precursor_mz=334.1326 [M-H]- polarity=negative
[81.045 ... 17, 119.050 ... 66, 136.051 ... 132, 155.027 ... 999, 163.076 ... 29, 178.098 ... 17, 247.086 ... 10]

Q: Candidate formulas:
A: C17H22ClN3O2 (-0.5 ppm), C8H24ClFN7O2P (-0.9 ppm), C15H21ClF3N3 (+6.8 ppm), C17H21NO6 (+8.9 ppm); 46 CHNOPSFCl formulas within 10 ppm
Q: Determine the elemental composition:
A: C17H22ClN3O2
Q: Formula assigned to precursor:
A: C17H21ClN3O2-
Q: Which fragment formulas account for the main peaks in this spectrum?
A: 155.027 C8H8ClO-; 136.051 C6H6N3O-; 119.050 C8H7O-
Q: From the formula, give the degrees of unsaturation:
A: 8
Q: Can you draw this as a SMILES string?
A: Cc1cc(OC(C)C(=O)Nc2c(C)nn(C)c2C)cc(C)c1Cl
Q: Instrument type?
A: Bruker timsTOF Pro 2
Q: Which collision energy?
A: 60 eV
Q: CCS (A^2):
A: 185.3
